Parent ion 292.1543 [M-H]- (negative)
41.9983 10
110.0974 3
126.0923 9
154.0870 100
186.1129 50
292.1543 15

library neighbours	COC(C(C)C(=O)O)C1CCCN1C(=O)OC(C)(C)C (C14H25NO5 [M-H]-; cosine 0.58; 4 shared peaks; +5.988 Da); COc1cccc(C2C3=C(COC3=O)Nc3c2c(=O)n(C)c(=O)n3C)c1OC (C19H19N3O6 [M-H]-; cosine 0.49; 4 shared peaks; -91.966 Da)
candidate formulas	C10H24N5O3P (-0.3 ppm), C16H23NO4 (-3.9 ppm), C14H22F3NO2 (+4.5 ppm); 7 CHNOPSFCl formulas within 5 ppm
formula	C16H23NO4
diagnostic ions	41.9983 = cyanate
rdbe	6
smiles	COC(=O)C(Cc1ccc(O)cc1)NC(=O)CCCCC
name	Defensamide
instrument	Orbitrap ID-X, MSn scans merged into one pseudo-MS2
collision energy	stepped or merged NCE 15/20/40/60
